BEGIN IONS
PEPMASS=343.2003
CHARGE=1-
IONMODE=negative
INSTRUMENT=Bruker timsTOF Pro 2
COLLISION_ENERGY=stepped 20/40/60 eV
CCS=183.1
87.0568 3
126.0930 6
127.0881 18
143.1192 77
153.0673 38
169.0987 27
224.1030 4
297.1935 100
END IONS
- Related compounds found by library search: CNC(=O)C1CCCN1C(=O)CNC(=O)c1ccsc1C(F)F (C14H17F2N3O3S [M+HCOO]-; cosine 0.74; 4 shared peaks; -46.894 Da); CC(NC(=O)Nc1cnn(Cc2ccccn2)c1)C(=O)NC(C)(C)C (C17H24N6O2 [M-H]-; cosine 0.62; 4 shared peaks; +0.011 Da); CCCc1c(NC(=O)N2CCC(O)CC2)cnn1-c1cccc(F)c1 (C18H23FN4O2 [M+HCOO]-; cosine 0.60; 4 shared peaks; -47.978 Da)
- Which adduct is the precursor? [M+HCOO]-
- Formulas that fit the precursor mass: C14H26F4N2 (-3.7 ppm), C14H26N4O3 (+5.4 ppm), C12H28F2N4S (+6.1 ppm); 10 CHNOPSFCl formulas within 10 ppm
- Give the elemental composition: C14H26N4O3
- State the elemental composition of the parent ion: C15H27N4O5-
- Identify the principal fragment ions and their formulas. 297.1935 C14H25N4O3-, 169.0987 C8H13N2O2-, 153.0673 C7H9N2O2-, 143.1192 C7H15N2O-, 127.0881 C6H11N2O-
- Compute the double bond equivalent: 4
- Structure, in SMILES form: CCC(C)NC(=O)C(C)NC(=O)NCCNC(=O)C1CC1
- Which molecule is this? N-(butan-2-yl)-2-({[2-(cyclopropylformamido)ethyl]carbamoyl}amino)propanamide
